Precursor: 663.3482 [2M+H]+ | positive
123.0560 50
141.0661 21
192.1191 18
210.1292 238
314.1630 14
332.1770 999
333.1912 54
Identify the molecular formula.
C18H22FN3O2
Annotate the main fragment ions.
332.1770 C18H23FN3O2+, 210.1292 C12H17FNO+
Inferred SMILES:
O=C(CCc1cnc[nH]1)N1CCC(O)(Cc2ccccc2F)CC1
Which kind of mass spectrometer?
Bruker timsTOF Pro 2
Energy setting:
40 eV
Collision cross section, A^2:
287.7
